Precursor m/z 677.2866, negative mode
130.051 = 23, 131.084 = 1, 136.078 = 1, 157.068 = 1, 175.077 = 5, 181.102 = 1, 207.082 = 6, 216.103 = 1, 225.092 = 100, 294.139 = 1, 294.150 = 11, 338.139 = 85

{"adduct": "[2M-H]-", "formula": "C20H21NO4", "smiles": "O1CCN(C(=O)CC(c2ccccc2)c2ccccc2)C(C(=O)O)C1", "instrument": "Bruker timsTOF Pro 2", "collision_energy": "40 eV", "ccs": "253.3"}
